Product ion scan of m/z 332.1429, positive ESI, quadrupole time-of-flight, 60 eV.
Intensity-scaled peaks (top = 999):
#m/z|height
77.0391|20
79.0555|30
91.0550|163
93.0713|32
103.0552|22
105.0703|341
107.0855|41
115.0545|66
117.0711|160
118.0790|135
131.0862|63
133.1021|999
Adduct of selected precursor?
[M+H]+
Which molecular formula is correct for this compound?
C17H21N3O2S
Functional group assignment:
lactam, thioether, benzene ring
Proposed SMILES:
Cc1cc(C)c(CSc2nnc(CN3CCCC3=O)o2)c(C)c1
